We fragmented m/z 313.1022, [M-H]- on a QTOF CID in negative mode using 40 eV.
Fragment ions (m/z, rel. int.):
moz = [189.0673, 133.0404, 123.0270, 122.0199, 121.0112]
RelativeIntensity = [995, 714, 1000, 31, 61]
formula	C17H18N2O2S
smiles	CCC(=O)Nc1cccc(NC(=O)c2cc3c(s2)CCC3)c1
